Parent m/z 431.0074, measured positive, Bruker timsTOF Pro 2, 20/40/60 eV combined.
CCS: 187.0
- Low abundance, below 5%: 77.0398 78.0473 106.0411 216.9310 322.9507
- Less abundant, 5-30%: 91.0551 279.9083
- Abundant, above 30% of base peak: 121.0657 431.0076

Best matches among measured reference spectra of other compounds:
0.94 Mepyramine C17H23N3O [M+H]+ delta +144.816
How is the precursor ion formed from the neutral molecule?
[M+H]+
Neutral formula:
C16H16BrFN2O4S
Assigned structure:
COc1cccc(CN(C)C(=O)c2cc(F)cc(S(N)(=O)=O)c2Br)c1
